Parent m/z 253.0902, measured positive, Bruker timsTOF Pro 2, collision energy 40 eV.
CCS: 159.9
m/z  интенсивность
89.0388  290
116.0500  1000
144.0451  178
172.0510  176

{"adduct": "[M+H]+", "neutral_mass": "252.0823", "formula": "C11H10F2N4O", "smiles": "N(CC(F)F)C(=O)c1cc(-c2ccncc2)[nH]n1"}
